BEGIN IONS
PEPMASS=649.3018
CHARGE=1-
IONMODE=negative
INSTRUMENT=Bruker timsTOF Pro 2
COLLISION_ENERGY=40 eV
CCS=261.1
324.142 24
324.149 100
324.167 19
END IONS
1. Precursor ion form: [2M-H]-
2. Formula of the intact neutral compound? C17H19N5O2
